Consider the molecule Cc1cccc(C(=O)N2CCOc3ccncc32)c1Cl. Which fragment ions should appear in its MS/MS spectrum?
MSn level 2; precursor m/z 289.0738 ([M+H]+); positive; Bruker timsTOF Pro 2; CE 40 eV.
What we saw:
- 30-100%: 153.0107 [C8H6ClO+]
- 5-30%: 109.0524, 125.0156 [C7H6Cl+], 135.0557 [C7H7N2O+], 136.0631 [C7H8N2O+]
- 0-5%: 289.0732 [C15H14ClN2O2+]
CCS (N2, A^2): 162.6
